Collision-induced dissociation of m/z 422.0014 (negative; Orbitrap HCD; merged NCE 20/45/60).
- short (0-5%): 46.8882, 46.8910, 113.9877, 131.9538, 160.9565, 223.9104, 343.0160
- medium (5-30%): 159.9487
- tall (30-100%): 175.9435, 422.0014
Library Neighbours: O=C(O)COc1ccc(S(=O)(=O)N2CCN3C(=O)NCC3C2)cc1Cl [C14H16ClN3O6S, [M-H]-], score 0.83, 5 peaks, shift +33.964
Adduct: [M-H]-
Neutral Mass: 423.0099
Formula: C19H15Cl2NO4S
Class: Benzenoids > Benzene and substituted derivatives > Biphenyls and derivatives
Smiles: COc1ccc(-c2ccccc2)cc1NS(=O)(=O)c1cc(Cl)cc(Cl)c1O
